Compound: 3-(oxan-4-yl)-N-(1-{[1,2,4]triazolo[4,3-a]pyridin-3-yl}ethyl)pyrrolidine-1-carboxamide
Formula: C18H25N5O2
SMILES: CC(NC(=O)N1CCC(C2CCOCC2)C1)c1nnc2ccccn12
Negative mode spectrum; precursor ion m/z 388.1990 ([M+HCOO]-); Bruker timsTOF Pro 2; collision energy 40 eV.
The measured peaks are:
118.041	999	C6H4N3-
187.065	217
342.199	69
348.190	21
